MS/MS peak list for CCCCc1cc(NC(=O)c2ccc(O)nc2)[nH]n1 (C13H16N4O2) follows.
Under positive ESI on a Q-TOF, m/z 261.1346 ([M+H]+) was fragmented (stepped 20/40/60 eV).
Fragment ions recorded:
#1 261.1351 (93) (C13H17N4O2+)
#2 243.1247 (100) (C13H15N4O+)
#3 200.0698 (8)
#4 166.0981 (14) (C8H12N3O+)
#5 140.1186 (43) (C7H14N3+)
#6 122.0241 (49) (C6H4NO2+)
#7 97.0639 (5)
#8 96.0462 (17) (C5H6NO+)
#9 94.0292 (22) (C5H4NO+)
#10 84.0562 (13) (C3H6N3+)
#11 78.0343 (5) (C5H4N+)
